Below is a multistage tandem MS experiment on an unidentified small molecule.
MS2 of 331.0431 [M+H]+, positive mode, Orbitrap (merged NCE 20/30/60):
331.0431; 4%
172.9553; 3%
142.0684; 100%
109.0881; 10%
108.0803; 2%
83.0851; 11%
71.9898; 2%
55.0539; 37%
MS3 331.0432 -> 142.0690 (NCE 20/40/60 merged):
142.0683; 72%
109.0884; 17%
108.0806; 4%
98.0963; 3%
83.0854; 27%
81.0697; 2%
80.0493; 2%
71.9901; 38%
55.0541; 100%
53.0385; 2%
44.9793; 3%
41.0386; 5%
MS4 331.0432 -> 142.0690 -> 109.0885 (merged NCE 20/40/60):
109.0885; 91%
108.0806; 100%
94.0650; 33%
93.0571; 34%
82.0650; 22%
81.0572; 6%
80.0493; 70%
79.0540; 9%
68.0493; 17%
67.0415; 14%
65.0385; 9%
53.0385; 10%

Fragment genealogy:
C14H17Cl2N2OS+ -(C7H5Cl2NO)-> C7H12NS+ -(HS)-> C7H11N+
Question: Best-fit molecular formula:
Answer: C14H16Cl2N2OS
Question: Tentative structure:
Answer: O=C(NC(=S)N1CCCCCC1)c1ccc(Cl)cc1Cl
